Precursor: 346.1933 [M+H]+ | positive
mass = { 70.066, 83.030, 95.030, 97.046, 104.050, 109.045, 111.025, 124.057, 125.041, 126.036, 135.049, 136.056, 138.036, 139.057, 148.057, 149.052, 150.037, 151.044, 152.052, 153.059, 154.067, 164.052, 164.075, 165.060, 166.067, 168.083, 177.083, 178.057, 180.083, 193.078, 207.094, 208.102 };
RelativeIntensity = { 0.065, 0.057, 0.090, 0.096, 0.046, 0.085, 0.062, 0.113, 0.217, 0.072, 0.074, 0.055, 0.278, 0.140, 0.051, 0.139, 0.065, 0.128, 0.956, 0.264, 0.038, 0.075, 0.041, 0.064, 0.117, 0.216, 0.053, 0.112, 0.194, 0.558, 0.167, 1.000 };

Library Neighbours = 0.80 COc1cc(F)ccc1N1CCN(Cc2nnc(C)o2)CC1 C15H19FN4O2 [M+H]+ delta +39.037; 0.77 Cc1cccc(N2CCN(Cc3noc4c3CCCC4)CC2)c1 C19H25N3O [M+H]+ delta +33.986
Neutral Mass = 345.1853
Formula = C19H24FN3O2
Fragments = 208.102 C11H13FN2O+; 193.078 C10H10FN2O+; 180.083 C10H11FNO+; 168.083 C9H11FNO+; 153.059 C8H8FNO+; 152.052 C8H7FNO+; 138.036 C7H5FNO+; 125.041 C7H6FO+
Groups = methoxy; tertiary amine; aniline nitrogen; benzene ring; piperazine; aryl fluoride
Smiles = c12onc(CN3CCN(c4ccc(F)cc4OC)CC3)c1CCCC2
Name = 3-{[4-(4-fluoro-2-methoxyphenyl)piperazin-1-yl]methyl}-4,5,6,7-tetrahydro-1,2-benzoxazole
Instrument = Bruker timsTOF Pro 2
Collision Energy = 60 eV
Ccs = 184.7
